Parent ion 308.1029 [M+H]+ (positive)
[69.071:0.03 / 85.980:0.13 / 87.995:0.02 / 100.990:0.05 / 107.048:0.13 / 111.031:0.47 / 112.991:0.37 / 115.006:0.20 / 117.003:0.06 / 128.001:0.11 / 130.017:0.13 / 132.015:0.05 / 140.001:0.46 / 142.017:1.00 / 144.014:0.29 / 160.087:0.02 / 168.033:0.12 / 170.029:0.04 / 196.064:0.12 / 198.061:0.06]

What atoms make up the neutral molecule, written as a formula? C12H14ClN7O. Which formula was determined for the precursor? C12H15ClN7O+. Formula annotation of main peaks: 196.064 C9H11ClN3+, 168.033 C7H7ClN3+, 142.017 C5H5ClN3+, 140.001 C5H3ClN3+, 130.017 C4H5ClN3+, 115.006 C4H4ClN2+, 112.991 C4H2ClN2+, 111.031 C3H3N4O+. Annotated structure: O=C(Nc1nnc[nH]1)c1nc(N2CCCCC2)ncc1Cl. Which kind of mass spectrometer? Bruker timsTOF Pro 2. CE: 60 eV. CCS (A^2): 168.9.
